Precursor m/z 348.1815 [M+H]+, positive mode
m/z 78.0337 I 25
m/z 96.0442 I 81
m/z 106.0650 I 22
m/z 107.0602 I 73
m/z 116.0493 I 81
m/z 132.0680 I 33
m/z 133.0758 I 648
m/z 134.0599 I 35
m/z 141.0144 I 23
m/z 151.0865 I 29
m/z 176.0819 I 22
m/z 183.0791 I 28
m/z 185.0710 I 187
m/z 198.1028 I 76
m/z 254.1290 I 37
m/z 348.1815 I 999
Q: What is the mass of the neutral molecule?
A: 347.1746
Q: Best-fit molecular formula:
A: C20H21N5O
Q: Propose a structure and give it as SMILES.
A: CN(C(=O)c1cc(-c2ccccc2)nn1C)C1CN(c2ccccn2)C1
Q: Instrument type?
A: Orbitrap ID-X
Q: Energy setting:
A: NCE 20/45/60 merged
